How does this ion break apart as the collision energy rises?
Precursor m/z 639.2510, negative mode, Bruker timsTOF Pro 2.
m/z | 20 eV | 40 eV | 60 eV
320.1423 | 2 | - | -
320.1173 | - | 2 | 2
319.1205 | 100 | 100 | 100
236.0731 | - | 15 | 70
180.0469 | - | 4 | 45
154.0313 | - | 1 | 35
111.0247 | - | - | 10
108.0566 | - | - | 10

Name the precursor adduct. [2M-H]-. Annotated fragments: 236.0731 C12H11FNO3-; 180.0469 C9H7FNO2-; 154.0313 C7H5FNO2-; 108.0566 C5H6N3-. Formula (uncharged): C15H17FN4O3. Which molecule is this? 5-fluoro-2-methoxy-N-{[(2R,5S)-5-(1H-1,2,4-triazol-5-yl)oxolan-2-yl]methyl}benzamide. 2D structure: COc1ccc(F)cc1C(=O)NCC1CCC(c2ncn[nH]2)O1.
